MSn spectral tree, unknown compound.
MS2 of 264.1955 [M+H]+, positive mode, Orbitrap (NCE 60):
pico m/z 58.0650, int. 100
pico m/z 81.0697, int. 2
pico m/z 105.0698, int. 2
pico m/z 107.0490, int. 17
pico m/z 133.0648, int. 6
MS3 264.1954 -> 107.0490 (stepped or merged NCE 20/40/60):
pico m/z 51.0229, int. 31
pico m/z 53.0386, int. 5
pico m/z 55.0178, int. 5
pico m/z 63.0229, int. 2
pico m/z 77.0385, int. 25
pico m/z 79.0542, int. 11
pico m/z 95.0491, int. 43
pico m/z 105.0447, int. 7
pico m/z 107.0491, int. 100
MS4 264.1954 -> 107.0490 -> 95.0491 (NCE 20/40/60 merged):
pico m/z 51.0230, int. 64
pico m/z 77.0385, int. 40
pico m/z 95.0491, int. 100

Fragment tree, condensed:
C16H26NO2+ -(C9H19NO)-> C7H7O+ -(C)-> C6H7O+
Formula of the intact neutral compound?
C16H25NO2
Output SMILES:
CN(C)CC(c1ccc(O)cc1)C1(O)CCCCC1
Compound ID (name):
Desvenlafaxine
